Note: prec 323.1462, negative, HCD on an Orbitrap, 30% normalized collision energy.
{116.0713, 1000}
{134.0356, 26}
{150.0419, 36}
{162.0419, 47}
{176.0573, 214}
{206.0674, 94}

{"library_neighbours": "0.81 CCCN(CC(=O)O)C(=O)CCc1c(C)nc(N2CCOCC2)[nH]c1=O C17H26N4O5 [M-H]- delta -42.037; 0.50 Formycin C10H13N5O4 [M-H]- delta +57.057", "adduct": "[M-H]-", "formula": "C13H20N6O4", "class": "Amino acids, peptides, and analogues", "groups": "ester, primary amine, imidazole, pyrimidine", "smiles": "CC(C)C(N)C(=O)OCCOCn1cnc2c(=O)nc(N)[nH]c21", "name": "Valacyclovir"}
